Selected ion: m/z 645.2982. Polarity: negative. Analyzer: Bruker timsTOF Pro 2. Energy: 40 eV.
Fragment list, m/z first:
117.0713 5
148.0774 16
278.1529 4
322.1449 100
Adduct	[2M-H]-
Formula	C20H21NO3
Fragments	322.1449 C20H20NO3-, 148.0774 C9H10NO-, 117.0713 C9H9-
Groups	carboxylic acid, amide, benzene ring, pyrrolidine
Smiles	Cc1cccc(C(=O)N2CC(C(=O)O)C(c3ccccc3)C2)c1C
